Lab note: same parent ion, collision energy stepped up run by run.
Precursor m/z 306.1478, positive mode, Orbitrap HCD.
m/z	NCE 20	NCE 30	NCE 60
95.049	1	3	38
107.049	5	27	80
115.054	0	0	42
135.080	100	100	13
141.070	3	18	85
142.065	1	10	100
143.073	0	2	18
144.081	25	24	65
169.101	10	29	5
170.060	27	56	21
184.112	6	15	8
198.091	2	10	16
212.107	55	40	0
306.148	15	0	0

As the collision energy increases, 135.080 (C9H11O+) gives way to 142.065 (C10H8N+) as the dominant ion.
Which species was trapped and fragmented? [M+H]+
Which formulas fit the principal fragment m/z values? 212.107 C14H14NO+; 198.091 C13H12NO+; 184.112 C13H14N+; 170.060 C11H8NO+; 144.081 C10H10N+; 143.073 C10H9N+; 142.065 C10H8N+; 135.080 C9H11O+
Suggest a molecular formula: C20H19NO2
Translate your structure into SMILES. CCC(Oc1ccccc1)C(=O)Nc1cccc2ccccc12
